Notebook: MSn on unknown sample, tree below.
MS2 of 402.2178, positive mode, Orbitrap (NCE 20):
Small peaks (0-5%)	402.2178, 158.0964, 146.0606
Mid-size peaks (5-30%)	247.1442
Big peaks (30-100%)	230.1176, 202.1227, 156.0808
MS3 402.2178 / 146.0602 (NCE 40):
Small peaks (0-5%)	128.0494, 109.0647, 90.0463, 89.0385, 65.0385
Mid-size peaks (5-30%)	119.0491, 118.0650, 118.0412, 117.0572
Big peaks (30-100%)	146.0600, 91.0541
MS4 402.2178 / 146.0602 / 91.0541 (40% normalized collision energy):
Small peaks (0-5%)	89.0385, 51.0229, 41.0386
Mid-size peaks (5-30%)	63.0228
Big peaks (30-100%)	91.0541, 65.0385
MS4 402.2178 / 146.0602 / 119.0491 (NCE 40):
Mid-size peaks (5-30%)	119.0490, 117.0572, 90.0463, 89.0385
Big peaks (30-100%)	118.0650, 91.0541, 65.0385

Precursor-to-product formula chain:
C25H28N3O2+, minus C16H20N2O gives C9H8NO+, minus C2HNO gives C7H7+
C25H28N3O2+, minus C16H20N2O gives C9H8NO+, minus CHN gives C8H7O+
- Determine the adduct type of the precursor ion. [M+H]+
- Elemental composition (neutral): C25H27N3O2
- Best-matching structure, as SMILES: CC(C)CC(C(=O)N1CCc2[nH]c3ccccc3c2C1)N1Cc2ccccc2C1=O
